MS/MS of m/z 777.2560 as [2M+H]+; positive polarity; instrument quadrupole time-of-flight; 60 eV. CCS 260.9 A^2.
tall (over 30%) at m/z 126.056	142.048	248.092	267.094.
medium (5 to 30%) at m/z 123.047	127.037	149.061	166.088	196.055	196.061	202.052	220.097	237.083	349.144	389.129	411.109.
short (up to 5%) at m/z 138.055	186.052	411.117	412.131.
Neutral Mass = 388.1235
Formula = C20H18F2N2O4
Smiles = O=C(C1CC(=O)N(c2c(F)cccc2F)C1)N1CCOc2cc(O)ccc2C1
Name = 1-(2,6-difluorophenyl)-4-(8-hydroxy-2,3,4,5-tetrahydro-1,4-benzoxazepine-4-carbonyl)pyrrolidin-2-one
